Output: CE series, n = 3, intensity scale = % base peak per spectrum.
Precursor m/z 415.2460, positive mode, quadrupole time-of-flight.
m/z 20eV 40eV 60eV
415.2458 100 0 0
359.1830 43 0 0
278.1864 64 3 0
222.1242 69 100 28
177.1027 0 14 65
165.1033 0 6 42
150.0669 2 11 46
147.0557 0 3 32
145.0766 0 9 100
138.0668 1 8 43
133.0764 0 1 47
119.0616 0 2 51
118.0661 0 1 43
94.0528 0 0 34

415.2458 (C21H31N6O3+) dominates at low energy and 145.0766 (C9H9N2+) at high energy.
1. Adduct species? [M+H]+
2. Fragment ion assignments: 359.1830 C17H23N6O3+, 278.1864 C15H24N3O2+, 222.1242 C11H16N3O2+, 177.1027 C10H13N2O+, 165.1033 C9H13N2O+, 150.0669 C7H8N3O+, 147.0557 C8H7N2O+, 145.0766 C9H9N2+
3. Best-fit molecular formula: C21H30N6O3
4. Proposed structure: COCCn1cc(C2C(CNC(=O)c3cnnc(C)c3)CC(=O)N2C(C)(C)C)cn1
